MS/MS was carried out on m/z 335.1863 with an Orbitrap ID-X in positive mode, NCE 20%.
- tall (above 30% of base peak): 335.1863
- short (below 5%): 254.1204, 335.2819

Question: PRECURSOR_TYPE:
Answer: [M+H]+
Question: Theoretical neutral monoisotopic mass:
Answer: 334.1794
Question: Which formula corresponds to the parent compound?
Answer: C20H22N4O
Question: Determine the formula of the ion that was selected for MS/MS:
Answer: C20H23N4O+
